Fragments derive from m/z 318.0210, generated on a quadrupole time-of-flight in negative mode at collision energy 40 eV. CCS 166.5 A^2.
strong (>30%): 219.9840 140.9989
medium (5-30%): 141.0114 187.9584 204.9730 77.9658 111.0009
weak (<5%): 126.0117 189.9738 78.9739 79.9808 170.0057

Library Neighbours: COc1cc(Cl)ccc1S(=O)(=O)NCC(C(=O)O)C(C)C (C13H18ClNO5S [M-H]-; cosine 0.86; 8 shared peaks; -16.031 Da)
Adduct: [M-H]-
Formula: C12H14ClNO5S
Rdbe: 6
Smiles: C=CCC(NS(=O)(=O)c1ccc(Cl)cc1OC)C(=O)O
Name: 2-(4-chloro-2-methoxybenzenesulfonamido)pent-4-enoic acid
